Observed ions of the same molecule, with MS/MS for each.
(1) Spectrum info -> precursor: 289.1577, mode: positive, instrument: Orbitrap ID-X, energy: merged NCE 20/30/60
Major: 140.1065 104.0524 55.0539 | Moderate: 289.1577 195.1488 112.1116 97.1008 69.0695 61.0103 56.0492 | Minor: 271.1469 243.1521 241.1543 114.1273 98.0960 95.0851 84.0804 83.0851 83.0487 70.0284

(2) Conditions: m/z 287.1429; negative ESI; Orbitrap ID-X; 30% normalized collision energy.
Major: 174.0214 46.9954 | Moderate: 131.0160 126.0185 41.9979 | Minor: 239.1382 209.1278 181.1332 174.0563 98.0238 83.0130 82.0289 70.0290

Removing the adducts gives 288.1504 from 289.1577 as [M+H]+; 288.1502 from 287.1429 as [M-H]-.
1. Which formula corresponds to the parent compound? C13H24N2O3S
2. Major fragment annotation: from the [M-H]- precursor, 46.9954 CH3S-, 41.9979 CNO-
3. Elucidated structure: CSCCC(NC(=O)N1CC(C)CC(C)C1)C(=O)O
